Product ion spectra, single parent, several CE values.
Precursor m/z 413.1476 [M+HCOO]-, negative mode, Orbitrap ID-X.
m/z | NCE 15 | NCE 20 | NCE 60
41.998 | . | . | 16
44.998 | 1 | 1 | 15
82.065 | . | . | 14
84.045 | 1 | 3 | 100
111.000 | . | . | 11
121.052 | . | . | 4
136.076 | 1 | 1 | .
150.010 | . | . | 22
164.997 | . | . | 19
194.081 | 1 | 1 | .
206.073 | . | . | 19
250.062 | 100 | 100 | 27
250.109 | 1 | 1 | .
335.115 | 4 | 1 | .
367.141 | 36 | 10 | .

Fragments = 206.073 C12H13ClN-; 150.010 C8H5ClN-; 111.000 C6H4Cl-; 84.045 C4H6NO-; 82.065 C5H8N-; 44.998 CHO2-; 41.998 CNO-
Formula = C18H25ClN2O4
Smiles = N(CCCC(=O)OC)C(=O)C(CC(C)C)NC(=O)c1ccc(Cl)cc1
